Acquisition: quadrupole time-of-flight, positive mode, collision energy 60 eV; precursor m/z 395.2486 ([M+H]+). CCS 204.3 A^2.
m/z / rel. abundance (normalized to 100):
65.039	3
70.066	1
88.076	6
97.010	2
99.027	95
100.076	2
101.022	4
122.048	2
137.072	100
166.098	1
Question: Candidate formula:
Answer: C20H34N4O2S
Question: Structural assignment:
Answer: CC(C)c1cc(C(=O)NCC2(N3CCOCC3)CCSC2)nn1C(C)(C)C
